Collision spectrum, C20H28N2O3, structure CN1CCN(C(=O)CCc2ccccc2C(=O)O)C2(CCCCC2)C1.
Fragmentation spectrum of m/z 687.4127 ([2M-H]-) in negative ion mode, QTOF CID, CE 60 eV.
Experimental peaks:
> 30 %	299.2125; 343.2008
5–30 %	131.0495; 205.1335; 325.1928
